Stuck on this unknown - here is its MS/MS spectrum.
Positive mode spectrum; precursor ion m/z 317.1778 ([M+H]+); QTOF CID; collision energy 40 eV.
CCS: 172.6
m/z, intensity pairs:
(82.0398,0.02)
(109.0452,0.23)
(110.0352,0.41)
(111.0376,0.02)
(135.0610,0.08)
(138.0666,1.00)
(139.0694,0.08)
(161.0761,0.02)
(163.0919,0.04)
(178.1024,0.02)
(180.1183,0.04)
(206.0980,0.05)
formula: C17H21FN4O
groups: urea, benzene ring, pyrrolidine, pyrazole, aryl fluoride
smiles: CCn1cc(NC(=O)N2CCCC2Cc2ccc(F)cc2)cn1
